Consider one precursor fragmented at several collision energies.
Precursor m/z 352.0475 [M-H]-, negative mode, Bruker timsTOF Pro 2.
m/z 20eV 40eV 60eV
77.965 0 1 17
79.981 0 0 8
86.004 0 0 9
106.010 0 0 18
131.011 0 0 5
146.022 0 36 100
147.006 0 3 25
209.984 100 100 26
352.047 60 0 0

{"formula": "C13H14F3NO5S", "smiles": "O=C(O)C1(CNS(=O)(=O)c2cc(F)c(F)c(F)c2)CCOCC1"}
